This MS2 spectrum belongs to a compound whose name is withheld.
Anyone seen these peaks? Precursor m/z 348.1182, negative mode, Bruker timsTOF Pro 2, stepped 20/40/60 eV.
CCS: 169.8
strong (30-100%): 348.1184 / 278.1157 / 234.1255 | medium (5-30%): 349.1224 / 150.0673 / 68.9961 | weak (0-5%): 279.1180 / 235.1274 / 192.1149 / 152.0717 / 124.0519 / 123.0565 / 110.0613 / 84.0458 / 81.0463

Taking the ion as [M-H]-, the neutral mass is 348.1182 + 1.0073 = 349.1255 Da.
Within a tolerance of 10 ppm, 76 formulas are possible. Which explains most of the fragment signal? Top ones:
C14H18F3N3O4 +1.5 ppm, 97%
C12H23F3NO5P -3.2 ppm, 95%
C8H19F3N7O3P +4.5 ppm, 94%
Fragment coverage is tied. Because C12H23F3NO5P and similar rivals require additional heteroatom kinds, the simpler C14H18F3N3O4 is chosen (+1.5 ppm; RDBE 6).
Fragment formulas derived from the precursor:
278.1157 C13H16N3O4-, loss of CHF3
152.0717 C8H10NO2-, loss of C6H7F3N2O2
150.0673 C7H8N3O-, loss of C7H9F3O3
124.0519 C5H6N3O-, loss of C9H11F3O3
84.0458 C4H6NO-, loss of C10H11F3N2O3
81.0463 C4H5N2-, loss of C10H12F3NO4
68.9961 CF3-, loss of C13H17N3O4
Candidate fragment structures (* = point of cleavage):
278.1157 *C(C)(O)C1CCN(C(=O)c2c(C(=O)O)cnn2C)CC1
152.0717 *C(=O)N1CCC(C(*)(C)O)CC1
81.0463 *c1cnn(C)c1*
68.9961 *C(F)(F)F
Answer: 1-methyl-5-[4-(1,1,1-trifluoro-2-hydroxypropan-2-yl)piperidine-1-carbonyl]-1H-pyrazole-4-carboxylic acid; C14H18F3N3O4; Cn1ncc(C(=O)O)c1C(=O)N1CCC(C(C)(O)C(F)(F)F)CC1
